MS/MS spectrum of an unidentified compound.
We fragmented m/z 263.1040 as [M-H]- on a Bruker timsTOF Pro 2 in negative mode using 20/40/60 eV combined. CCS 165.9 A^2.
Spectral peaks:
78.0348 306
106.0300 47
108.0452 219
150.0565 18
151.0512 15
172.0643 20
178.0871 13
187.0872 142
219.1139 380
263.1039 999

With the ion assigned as [M-H]-, the free molecule has mass 263.1040 + 1.0073 = 264.1113.
Only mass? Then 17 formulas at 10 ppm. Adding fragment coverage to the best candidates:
C13H16N2O4 +1.0 ppm, 100%
C10H17FN2O5 -3.3 ppm, 90%
C8H17ClN6O2 +4.3 ppm, 93%
C7H17N6O3P +4.9 ppm, 100%
C11H13FN6O -8.4 ppm, 67%
Fragment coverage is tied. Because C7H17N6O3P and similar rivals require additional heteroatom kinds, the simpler C13H16N2O4 is chosen (+1.0 ppm; RDBE 7).
Taking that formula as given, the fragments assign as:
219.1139 C12H15N2O2-, loss of carbon dioxide (CO2)
187.0872 C11H11N2O-, loss of C2H4O3
108.0452 C6H6NO-, loss of C7H9NO3
106.0300 C6H4NO-, loss of C7H11NO3
78.0348 C5H4N-, loss of C8H11NO4
Portions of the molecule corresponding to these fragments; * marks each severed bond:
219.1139 *C(C)(NC(=O)c1cccnc1OC)C1CC1
187.0872 *c1ncccc1C(=O)NC(*)(C)C1CC1
108.0452 *c1cccnc1OC
106.0300 *c1cccnc1OC
The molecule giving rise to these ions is COc1ncccc1C(=O)NC(C)(C(=O)O)C1CC1 (C13H16N2O4).
